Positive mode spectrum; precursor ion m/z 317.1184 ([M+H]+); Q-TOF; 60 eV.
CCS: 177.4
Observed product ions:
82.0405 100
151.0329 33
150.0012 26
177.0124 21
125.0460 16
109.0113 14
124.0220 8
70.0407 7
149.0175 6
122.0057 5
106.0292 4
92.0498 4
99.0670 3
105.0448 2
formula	C14H16N6OS
smiles	CC(C)n1cnnc1CNC(=O)Nc1nc2ccccc2s1
